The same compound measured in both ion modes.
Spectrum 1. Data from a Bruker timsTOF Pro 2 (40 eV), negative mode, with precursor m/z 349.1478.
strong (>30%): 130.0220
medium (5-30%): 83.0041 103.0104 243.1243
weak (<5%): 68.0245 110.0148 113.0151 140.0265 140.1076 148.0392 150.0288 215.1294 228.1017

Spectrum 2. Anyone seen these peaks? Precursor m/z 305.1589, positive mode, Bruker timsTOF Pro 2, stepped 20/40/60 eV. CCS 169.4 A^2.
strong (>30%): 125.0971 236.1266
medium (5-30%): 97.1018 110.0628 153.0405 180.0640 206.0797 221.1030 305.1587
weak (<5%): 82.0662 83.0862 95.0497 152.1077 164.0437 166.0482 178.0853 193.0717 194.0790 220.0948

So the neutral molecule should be 304.1496 from 349.1478 as [M+HCOO]-; 304.1516 from 305.1589 as [M+H]+.
formula	C13H19F3N4O
fragments	from the [M+HCOO]- precursor, 243.1243 C13H15N4O-, 130.0220 C4H2F2N3-, 110.0148 C4HFN3-
smiles	CC1(C)C(C(=O)NCC(n2cncn2)C(F)(F)F)C1(C)C
